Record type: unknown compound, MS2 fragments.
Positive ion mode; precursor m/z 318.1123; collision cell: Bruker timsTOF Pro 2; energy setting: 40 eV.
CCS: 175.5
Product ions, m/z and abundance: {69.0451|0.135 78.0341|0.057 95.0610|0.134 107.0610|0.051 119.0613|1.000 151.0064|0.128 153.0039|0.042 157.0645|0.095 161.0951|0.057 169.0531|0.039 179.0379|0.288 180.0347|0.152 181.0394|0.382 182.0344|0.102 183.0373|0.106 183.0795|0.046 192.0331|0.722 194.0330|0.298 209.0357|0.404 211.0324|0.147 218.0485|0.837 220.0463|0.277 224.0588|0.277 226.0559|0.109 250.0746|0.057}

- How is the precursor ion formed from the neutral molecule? [M+H]+
- Precursor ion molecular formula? C15H17ClN5O+
- What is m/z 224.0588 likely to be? C10H11ClN3O+
- Suggest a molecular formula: C15H16ClN5O
- Name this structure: 5-chloro-2-[(4R)-2-(1H-imidazol-2-yl)-4-methoxypyrrolidin-1-yl]-4-methylpyridine-3-carbonitrile
- Compound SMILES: COC1CC(c2ncc[nH]2)N(c2ncc(Cl)c(C)c2C#N)C1
